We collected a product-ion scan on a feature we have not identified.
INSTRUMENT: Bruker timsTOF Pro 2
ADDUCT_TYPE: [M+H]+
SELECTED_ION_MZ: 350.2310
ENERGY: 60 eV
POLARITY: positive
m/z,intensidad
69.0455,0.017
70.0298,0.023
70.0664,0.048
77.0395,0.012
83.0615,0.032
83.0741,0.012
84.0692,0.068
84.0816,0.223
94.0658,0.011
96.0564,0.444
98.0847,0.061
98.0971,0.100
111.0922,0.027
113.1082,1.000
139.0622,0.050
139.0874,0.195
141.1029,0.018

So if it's [M+H]+, the molecule itself is 350.2310 - 1.0073 = 349.2237 Da.
Within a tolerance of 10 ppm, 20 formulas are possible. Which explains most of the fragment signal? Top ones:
C13H28FN7O3 -0.1 ppm, 100%
C14H32N5O3P -1.6 ppm, 97%
C16H27N7O2 +3.2 ppm, 100%
C13H31N7O2S -6.5 ppm, 97%
Rather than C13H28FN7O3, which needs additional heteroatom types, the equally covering C16H27N7O2 is selected (+3.2 ppm, RDBE 7).
Main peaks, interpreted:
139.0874 C7H11N2O+, loss of C9H17N5O
139.0622 C5H7N4O+, loss of C11H21N3O
113.1082 C6H13N2+, loss of C10H15N5O2
98.0971 C6H12N+, loss of C10H16N6O2
98.0847 C5H10N2+, loss of C11H18N5O2
96.0564 C4H6N3+, loss of C12H22N4O2
84.0816 C5H10N+, loss of C11H18N6O2
84.0692 C4H8N2+, loss of C12H20N5O2
70.0664 C4H8N+, loss of C12H20N6O2; pyrrolinium (proline/pyrrolidine immonium)
Bond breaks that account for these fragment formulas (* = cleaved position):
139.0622 *C(=O)NCc1ncn(C)n1
113.1082 *C(C)N1CCN(*)CC1
96.0564 *Cc1ncn(C)n1
84.0692 *N1CCN(*)CC1
This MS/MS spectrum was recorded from CC(C(=O)N1CCCC1)N1CCN(C(=O)NCc2ncn(C)n2)CC1, which has the formula C16H27N7O2.
